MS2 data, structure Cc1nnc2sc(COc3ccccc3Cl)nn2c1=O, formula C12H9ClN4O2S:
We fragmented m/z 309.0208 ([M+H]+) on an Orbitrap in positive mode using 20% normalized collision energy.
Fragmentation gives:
309.0208 497
273.0441 26
223.0392 25
188.9659 33
182.0256 999
170.9555 65
144.0226 60
